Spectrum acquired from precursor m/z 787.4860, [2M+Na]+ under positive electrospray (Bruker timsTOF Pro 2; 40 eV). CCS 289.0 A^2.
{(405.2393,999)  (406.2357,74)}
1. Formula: C21H30N6O
